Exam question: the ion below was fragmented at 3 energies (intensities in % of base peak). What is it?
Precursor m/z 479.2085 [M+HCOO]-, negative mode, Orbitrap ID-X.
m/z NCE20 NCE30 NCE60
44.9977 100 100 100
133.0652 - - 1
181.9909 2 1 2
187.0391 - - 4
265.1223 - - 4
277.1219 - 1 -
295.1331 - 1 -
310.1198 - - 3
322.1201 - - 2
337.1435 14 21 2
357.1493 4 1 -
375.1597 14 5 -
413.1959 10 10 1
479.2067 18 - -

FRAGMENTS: 337.1435 C21H21O4-
FORMULA: C24H31FO6
SMILES: CC1(C)OC2CC3C4CCC5=CC(=O)C=CC5(C)C4(F)C(O)CC3(C)C2(C(=O)CO)O1
NAME: Triamcinolone acetonide
